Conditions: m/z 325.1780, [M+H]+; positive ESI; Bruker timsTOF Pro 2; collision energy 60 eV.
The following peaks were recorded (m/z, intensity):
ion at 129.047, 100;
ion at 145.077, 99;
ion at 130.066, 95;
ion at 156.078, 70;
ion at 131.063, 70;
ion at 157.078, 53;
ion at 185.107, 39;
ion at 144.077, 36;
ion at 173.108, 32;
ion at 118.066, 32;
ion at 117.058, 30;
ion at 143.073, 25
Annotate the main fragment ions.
185.107 C12H13N2+, 173.108 C11H13N2+, 157.078 C10H9N2+, 145.077 C9H9N2+, 131.063 C8H7N2+, 130.066 C9H8N+, 129.047 C8H5N2+, 118.066 C8H8N+
What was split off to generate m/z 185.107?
C5H8N4O
Formula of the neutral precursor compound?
C17H20N6O
Unsaturation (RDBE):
11
Annotated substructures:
amide; aniline nitrogen; nitrile; benzene ring
2D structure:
CC(C(=O)N1CCCN(c2ccccc2C#N)CC1)n1cncn1
